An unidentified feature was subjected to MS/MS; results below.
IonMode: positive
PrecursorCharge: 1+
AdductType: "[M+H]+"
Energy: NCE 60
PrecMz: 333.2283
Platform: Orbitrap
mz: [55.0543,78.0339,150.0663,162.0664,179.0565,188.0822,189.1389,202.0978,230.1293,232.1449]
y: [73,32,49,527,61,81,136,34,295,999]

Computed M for [M+H]+: 333.2283 - 1.0073 = 332.2210
The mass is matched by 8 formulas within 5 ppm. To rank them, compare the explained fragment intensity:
C18H28N4O2 -0.6 ppm, 100%
C13H29ClN8 +2.0 ppm, 90%
C11H25FN10O +4.0 ppm, 67%
C11H28N10S -2.7 ppm, 7%
C18H36OS2 +0.8 ppm, 6%
C18H28N4O2 is favoured by the fragmentation data (-0.6 ppm; RDBE 7).
Observed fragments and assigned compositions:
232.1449 C13H18N3O+, loss of C5H11NO
230.1293 C13H16N3O+, loss of C5H13NO
202.0978 C11H12N3O+, loss of C7H17NO
189.1389 C12H17N2+, loss of C6H12N2O2
188.0822 C10H10N3O+, loss of C8H19NO
162.0664 C8H8N3O+, loss of C10H21NO
150.0663 C7H8N3O+, loss of C11H21NO
78.0339 C5H4N+, loss of C13H25N3O2
55.0543 C4H7+, loss of C14H22N4O2
Proposed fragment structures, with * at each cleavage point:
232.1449 *C(=O)NCc1ccc(N2CCC(C)CC2)nc1
230.1293 *C(=O)NCc1ccc(N2CCC(C)CC2)nc1
189.1389 *Cc1ccc(N2CCC(C)CC2)nc1
78.0339 *c1ccc(*)nc1
Answer: C18H28N4O2, CC1CCN(c2ccc(CNC(=O)N3CCC(O)CC3)cn2)CC1
